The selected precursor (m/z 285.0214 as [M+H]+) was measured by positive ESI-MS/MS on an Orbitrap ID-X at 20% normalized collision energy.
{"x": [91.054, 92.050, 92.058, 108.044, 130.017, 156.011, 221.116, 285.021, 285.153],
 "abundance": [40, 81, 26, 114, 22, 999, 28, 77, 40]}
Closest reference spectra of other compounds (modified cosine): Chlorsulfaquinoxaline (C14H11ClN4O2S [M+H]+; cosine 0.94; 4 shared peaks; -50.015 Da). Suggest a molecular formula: C10H9ClN4O2S. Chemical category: Benzenesulfonamides. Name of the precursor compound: Sulfachloropyridazine. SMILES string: Nc1ccc(S(=O)(=O)Nc2ccc(Cl)nn2)cc1.
